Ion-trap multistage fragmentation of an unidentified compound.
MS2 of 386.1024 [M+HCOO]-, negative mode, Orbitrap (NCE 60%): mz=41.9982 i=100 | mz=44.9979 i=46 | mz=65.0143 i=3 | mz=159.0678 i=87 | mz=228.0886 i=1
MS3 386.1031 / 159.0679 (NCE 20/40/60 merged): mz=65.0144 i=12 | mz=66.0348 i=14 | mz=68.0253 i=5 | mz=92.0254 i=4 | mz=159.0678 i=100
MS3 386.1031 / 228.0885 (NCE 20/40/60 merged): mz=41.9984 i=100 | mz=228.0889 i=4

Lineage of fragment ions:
C18H17ClN5O3-, minus C10H10ClNO3 gives C8H7N4-
C18H17ClN5O3-, minus C7H7ClO2 gives C11H10N5O-
Question: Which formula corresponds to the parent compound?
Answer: C17H16ClN5O
Question: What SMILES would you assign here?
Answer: O=C(NCCNc1cc(-n2cccc2)ncn1)c1ccccc1Cl
